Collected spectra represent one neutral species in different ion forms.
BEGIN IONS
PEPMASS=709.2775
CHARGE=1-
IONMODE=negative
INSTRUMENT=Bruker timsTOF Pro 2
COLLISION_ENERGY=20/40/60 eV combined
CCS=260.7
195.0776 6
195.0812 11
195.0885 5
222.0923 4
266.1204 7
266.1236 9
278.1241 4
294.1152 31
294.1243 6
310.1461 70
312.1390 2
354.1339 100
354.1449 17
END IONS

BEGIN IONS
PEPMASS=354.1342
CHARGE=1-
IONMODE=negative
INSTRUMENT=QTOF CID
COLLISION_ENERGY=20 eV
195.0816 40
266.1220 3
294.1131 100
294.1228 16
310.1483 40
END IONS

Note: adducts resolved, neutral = 355.1424 from 709.2775 as [2M-H]-; 355.1415 from 354.1342 as [M-H]-.
State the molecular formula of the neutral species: C20H21NO5. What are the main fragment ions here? from the [2M-H]- precursor, 354.1339 C20H20NO5-; 310.1461 C19H20NO3-; 294.1152 C18H16NO3-; 266.1204 C17H16NO2-; 195.0812 C14H11O-. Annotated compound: 2-({[4-(2,3-dihydro-1-benzofuran-5-yl)phenyl]methyl}carbamoyl)-2-methoxy-2-methylacetic acid. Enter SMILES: COC(C)(C(=O)O)C(=O)NCc1ccc(-c2ccc3c(c2)CCO3)cc1.
